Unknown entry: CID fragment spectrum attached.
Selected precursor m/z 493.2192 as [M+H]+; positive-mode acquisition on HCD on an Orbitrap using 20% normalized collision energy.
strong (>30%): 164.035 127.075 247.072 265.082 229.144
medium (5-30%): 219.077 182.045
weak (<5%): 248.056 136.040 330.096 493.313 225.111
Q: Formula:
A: C24H32N2O9
Q: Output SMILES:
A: CC=C(NC(=O)c1cccc(NC=O)c1O)C(=O)OC(C)C(OC(=O)C(C)CC)C(CC)C(=O)O
